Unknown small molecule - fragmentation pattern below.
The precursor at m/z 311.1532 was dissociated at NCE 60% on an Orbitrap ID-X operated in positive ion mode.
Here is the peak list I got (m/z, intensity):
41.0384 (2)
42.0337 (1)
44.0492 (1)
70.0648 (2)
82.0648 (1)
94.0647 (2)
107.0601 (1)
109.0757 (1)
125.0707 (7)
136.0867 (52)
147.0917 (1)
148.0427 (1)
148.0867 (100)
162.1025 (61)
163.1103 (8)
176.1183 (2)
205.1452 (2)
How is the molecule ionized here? [M+H]+. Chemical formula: C14H22N4O2S. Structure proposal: Cc1cc(C)nc(N2CC(CN(C)S(=O)(=O)C3CC3)C2)n1.
